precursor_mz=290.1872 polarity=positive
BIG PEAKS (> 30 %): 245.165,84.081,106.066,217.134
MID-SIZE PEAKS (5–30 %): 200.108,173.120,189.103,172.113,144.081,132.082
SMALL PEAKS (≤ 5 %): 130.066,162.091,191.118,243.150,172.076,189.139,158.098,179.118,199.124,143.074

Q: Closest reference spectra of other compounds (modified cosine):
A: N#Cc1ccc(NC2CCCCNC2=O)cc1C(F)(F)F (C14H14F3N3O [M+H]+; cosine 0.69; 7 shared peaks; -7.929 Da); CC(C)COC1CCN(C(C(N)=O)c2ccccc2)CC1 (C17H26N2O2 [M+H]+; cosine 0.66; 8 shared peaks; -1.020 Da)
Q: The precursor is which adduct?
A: [M+H]+
Q: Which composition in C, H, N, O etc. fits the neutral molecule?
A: C16H23N3O2
Q: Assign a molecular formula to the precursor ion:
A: C16H24N3O2+
Q: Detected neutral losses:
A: CH3NO (formamide (or NH3 + CO)) to 245.165
Q: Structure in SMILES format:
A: CCNC(=O)Cc1ccc(NC2CCCCNC2=O)cc1
Q: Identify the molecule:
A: N-ethyl-2-{4-[(2-oxoazepan-3-yl)amino]phenyl}acetamide
Q: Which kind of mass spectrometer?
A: Bruker timsTOF Pro 2
Q: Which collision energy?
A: 40 eV
Q: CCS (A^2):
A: 178.4
